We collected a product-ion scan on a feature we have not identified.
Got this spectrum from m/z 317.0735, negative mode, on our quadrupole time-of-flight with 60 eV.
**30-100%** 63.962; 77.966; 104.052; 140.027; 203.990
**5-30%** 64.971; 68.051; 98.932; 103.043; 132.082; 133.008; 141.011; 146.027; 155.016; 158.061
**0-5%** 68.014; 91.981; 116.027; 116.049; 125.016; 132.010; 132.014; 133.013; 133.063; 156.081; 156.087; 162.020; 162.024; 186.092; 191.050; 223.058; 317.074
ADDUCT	[M-H]-
FORMULA	C13H19ClN2O3S
SMILES	Cc1ccc(Cl)c(S(=O)(=O)NC2(CN)CCOCC2)c1
